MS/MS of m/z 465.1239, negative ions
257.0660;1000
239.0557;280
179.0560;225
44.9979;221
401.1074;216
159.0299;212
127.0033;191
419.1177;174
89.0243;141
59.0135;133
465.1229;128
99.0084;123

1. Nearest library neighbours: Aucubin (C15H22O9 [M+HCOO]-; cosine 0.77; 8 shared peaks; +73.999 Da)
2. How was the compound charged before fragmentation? [M+HCOO]-
3. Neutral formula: C17H24O12
4. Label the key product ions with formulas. 257.0660 C11H13O7-; 239.0557 C11H11O6-; 179.0560 C6H11O6-
5. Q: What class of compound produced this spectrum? Carbohydrates and carbohydrate conjugates
6. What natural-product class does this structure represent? Terpenoids > Monoterpenoids > Iridoids monoterpenoids
7. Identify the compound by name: Sesamoside
8. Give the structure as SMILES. COC(=O)C1=COC(OC2OC(CO)C(O)C(O)C2O)C2C3(C)OC3C(O)C12O
9. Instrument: Orbitrap ID-X
10. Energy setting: NCE 15/20/60 merged
